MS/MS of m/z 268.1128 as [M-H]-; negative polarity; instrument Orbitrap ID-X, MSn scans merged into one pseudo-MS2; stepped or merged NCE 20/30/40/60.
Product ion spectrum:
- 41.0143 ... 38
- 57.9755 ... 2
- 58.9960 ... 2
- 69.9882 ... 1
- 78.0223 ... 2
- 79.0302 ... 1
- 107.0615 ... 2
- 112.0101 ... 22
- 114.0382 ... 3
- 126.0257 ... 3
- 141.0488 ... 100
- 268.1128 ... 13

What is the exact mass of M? 269.1198
What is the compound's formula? C12H19N3O2S
Parent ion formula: C12H18N3O2S-
Structure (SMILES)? CCc1nc(NC(=O)NCC2CCCO2)sc1C
